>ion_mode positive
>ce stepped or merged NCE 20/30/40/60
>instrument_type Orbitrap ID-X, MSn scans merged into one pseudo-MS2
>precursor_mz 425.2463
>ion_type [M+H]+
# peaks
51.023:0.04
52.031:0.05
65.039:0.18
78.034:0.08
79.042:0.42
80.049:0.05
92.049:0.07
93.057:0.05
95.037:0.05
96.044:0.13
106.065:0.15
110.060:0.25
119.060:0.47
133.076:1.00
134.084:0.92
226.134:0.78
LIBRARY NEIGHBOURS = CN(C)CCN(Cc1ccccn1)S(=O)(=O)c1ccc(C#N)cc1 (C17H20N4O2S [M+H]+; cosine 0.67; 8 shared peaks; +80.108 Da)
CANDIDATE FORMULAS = C23H29FN6O (+0.8 ppm), C23H37O5P (+2.7 ppm), C15H36N8O2S2 (-2.9 ppm), C26H28N6 (+3.5 ppm); 41 CHNOPSFCl formulas within 5 ppm
FORMULA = C26H28N6
RDBE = 16
CLASS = Organoheterocyclic compounds > Pyridines and derivatives > 2-pyridylmethylamines
NAME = TPEN
SMILES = c1ccc(CN(CCN(Cc2ccccn2)Cc2ccccn2)Cc2ccccn2)nc1
